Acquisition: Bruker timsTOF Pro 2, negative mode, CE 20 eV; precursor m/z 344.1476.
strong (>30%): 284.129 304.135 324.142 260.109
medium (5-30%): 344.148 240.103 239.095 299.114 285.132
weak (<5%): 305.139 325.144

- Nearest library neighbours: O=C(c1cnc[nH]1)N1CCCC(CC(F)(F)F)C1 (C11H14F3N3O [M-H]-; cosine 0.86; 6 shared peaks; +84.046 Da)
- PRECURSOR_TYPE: [M-H]-
- Give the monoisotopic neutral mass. 345.1552
- What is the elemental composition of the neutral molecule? C17H22F3NO3
- Annotate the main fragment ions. 324.142 C17H20F2NO3-, 304.135 C17H19FNO3-, 284.129 C17H18NO3-, 260.109 C15H15FNO2-, 240.103 C15H14NO2-
- Annotated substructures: amide, alcohol, benzene ring, trifluoromethyl
- Compound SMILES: C1(C(F)(F)F)CCCCC1C(=O)Nc1ccc(OCCO)c(C)c1
